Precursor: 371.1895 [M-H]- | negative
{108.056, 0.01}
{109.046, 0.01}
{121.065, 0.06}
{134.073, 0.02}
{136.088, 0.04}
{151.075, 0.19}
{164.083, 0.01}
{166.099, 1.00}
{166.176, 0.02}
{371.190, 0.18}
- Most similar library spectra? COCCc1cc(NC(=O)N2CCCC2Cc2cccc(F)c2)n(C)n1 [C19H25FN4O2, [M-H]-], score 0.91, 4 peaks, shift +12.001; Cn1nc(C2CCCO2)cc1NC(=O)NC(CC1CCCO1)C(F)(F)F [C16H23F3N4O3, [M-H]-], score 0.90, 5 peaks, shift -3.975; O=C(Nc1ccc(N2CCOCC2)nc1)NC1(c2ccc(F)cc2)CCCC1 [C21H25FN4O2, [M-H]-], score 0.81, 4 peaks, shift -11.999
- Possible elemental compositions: C14H31Cl2FN6 (-0.9 ppm), C20H25FN4O2 (+1.7 ppm), C15H23F3N8 (-8.1 ppm); 63 CHNOPSFCl formulas within 10 ppm
- Determine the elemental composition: C20H25FN4O2
- For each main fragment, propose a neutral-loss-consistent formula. 166.099 C8H12N3O-; 136.088 C7H10N3-
- Index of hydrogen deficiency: 10
- Deduced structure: Cn1nc(C2CCCO2)cc1NC(=O)N1CCCC1Cc1cccc(F)c1
- Instrument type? Bruker timsTOF Pro 2
- CE: stepped 20/40/60 eV
- Collision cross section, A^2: 199.7
